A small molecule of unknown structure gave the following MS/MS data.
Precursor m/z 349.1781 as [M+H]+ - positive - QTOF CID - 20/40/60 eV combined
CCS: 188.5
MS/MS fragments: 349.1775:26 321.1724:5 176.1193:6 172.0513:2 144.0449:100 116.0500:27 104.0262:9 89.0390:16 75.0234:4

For [M+H]+ the neutral molecule weighs 349.1781 - 1.0073 = 348.1708.
Accurate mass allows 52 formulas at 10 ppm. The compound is C19H20N6O (+2.8 ppm, 13 rings plus double bonds).
Formulas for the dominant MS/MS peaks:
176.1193 C10H14N3+, loss of C9H7N3O
116.0500 C8H6N+, loss of C11H15N5O
89.0390 C7H5+, loss of C12H16N6O
75.0234 C6H3+, loss of C13H18N6O
Here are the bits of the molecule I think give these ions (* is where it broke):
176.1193 *N(C)c1cccnc1N1CCCC1
75.0234 *c1ccc(*)cc1
Annotation: CN(C(=O)c1ccc(-n2ccnn2)cc1)c1cccnc1N1CCCC1, C19H20N6O
